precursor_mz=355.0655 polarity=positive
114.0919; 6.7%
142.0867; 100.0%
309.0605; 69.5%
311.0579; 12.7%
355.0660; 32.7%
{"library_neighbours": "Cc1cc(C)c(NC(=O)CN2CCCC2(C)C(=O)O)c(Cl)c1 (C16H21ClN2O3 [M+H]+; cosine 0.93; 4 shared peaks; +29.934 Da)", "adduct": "[M+H]+", "neutral_mass": "354.0579", "formula": "C15H19BrN2O3", "precursor_ion": "C15H20BrN2O3+", "neutral_losses": "CH2O2 (formic acid (or H2O + CO)) to 309.0605", "groups": "carboxylic acid, amide, tertiary amine, benzene ring, pyrrolidine, aryl bromide", "smiles": "Cc1ccc(NC(=O)CN2CCCC2(C)C(=O)O)c(Br)c1", "instrument": "Bruker timsTOF Pro 2", "collision_energy": "20 eV", "ccs": "172.9"}
